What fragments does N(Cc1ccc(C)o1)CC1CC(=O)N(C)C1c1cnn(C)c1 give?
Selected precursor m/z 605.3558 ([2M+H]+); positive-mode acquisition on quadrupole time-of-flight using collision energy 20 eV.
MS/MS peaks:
BEGIN PEAKS
209.139:1.00 <C10H17N4O+>
95.050:0.11 <C6H7O+>
180.116:0.07
END PEAKS
